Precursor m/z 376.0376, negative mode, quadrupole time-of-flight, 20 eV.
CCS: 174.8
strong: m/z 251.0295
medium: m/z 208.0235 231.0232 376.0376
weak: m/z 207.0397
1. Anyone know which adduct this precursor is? [M-H]-
2. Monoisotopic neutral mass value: 377.0457
3. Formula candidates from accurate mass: C13H16ClN3O6S (+0.1 ppm), C14H11F4N3O3S (-2.3 ppm), C7H17ClF4N5O2PS (-4.4 ppm), C12H21Cl2NO6S (-4.7 ppm); 162 CHNOPSFCl formulas within 10 ppm
4. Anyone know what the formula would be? C14H11F4N3O3S
5. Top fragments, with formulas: 251.0295 C11H8FN2O2S-; 231.0232 C11H7N2O2S-; 208.0235 C10H7FNOS-
6. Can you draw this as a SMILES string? O=C(Cn1c(-c2ccccc2F)csc1=O)NC(=O)NCC(F)(F)F
